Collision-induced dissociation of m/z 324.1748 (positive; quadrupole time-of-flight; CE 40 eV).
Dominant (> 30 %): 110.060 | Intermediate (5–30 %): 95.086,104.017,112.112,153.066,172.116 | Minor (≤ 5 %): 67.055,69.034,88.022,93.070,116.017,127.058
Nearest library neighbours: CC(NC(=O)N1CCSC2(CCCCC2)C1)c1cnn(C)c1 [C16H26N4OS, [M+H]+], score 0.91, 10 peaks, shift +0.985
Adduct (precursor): [M+H]+
Possible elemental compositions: C9H25N9S2 (+0.3 ppm), C16H25N3O2S (+2.4 ppm), C13H27Cl2N5 (+9.8 ppm); 28 CHNOPSFCl formulas within 10 ppm
Formula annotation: C16H25N3O2S
Formula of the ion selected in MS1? C16H26N3O2S+
Determine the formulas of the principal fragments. 153.066 C7H9N2O2+, 110.060 C6H8NO+, 95.086 C7H11+
What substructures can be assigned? urea; thioether
Best-matching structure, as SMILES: C1CCCC2(C1)CN(C(=O)NCc1nc(C)c(C)o1)CCS2
State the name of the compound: N-[(4,5-dimethyl-1,3-oxazol-2-yl)methyl]-1-thia-4-azaspiro[5.5]undecane-4-carboxamide
